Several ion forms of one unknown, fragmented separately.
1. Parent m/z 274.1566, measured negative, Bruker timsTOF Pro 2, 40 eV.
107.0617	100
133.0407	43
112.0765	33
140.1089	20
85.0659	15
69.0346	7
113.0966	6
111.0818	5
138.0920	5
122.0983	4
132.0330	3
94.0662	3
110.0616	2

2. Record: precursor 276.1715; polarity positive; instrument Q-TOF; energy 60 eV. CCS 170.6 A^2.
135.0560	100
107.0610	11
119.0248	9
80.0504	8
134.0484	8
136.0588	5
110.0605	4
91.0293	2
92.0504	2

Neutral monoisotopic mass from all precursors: 275.1639 from 274.1566 as [M-H]-, 275.1642 from 276.1715 as [M+H]+.
Question: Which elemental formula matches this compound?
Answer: C15H21N3O2
Question: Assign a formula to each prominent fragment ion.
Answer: from the [M-H]- precursor, 140.1089 C8H14NO-, 133.0407 C7H5N2O-, 112.0765 C6H10NO-, 107.0617 C6H7N2-, 85.0659 C5H9O-
Question: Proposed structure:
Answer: Cc1cnccc1NC(=O)N1CC(C)OC2(CCC2)C1
